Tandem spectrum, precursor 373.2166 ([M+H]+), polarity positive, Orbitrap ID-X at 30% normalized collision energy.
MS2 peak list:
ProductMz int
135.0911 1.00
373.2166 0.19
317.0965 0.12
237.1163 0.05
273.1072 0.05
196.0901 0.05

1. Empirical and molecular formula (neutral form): C19H28N6S
2. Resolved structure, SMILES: n1c(SC)nc(N2CCN(Cc3c4c(nn3C)CCC4)CC2)c(C)c1C
